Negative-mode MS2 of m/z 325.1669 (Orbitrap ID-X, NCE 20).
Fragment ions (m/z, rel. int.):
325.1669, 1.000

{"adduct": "[M-H]-", "neutral_mass": "326.1743", "candidate_formulas": "C18H22N4O2 (-0.3 ppm), C13H22F4N4O (+3.7 ppm), C17H26O6 (+3.8 ppm), C11H19FN10O (+4.4 ppm); 17 CHNOPSFCl formulas within 5 ppm", "formula": "C18H22N4O2"}
